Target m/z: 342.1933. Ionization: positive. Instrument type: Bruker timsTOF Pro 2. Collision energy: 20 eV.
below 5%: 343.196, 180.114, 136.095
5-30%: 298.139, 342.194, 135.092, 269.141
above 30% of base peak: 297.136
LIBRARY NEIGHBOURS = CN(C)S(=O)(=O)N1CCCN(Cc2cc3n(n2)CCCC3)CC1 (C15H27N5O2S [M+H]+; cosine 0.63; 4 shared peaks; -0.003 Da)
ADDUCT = [M+H]+
FORMULA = C18H23N5O2
FRAGMENTS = 297.136 C16H17N4O2+, 269.141 C15H17N4O+, 135.092 C8H11N2+
NEUTRAL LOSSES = C2H7N (dimethylamine or ethylamine) to 297.136
SMILES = CN(C)C(C(=O)Nc1ccc(N2CCOCC2)cn1)c1cccnc1
